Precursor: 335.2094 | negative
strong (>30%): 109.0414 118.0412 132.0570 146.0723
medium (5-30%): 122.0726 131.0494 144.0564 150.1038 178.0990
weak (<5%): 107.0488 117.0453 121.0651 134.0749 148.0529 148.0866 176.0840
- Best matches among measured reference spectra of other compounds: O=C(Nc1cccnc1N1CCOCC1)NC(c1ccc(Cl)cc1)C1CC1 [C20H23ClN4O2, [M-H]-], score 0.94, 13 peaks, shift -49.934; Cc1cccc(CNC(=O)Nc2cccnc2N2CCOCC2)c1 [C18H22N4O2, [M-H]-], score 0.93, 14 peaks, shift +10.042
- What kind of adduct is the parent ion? [M-H]-
- If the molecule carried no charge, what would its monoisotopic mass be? 336.2161
- Best-fit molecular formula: C17H28N4O3
- Functional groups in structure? urea; pyridine; morpholine
- Any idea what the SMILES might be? CCOCC(NC(=O)Nc1cccnc1N1CCOCC1)C(C)C
- Name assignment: 3-(1-ethoxy-3-methylbutan-2-yl)-1-[2-(morpholin-4-yl)pyridin-3-yl]urea
- MS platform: Bruker timsTOF Pro 2
- Collision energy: 40 eV
- Collision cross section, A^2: 186.1
